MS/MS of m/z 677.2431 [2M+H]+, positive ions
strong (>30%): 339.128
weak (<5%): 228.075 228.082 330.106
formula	C18H15FN4O2
smiles	Fc1ccc(NC(=O)c2ccc(CNC(=O)c3cc[nH]n3)cc2)cc1
instrument	Bruker timsTOF Pro 2
collision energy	20 eV
ccs	250.6
